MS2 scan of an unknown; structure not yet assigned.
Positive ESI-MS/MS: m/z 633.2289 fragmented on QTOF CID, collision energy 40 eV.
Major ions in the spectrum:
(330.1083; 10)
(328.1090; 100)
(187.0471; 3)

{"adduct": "[2M+Na]+", "neutral_mass": "305.1198", "formula": "C15H19N3O2S", "smiles": "CCN(Cc1cccs1)C(=O)Cc1c(C)nc(C)[nH]c1=O", "name": "2-(2,4-dimethyl-6-oxo-1,6-dihydropyrimidin-5-yl)-N-ethyl-N-[(thiophen-2-yl)methyl]acetamide"}
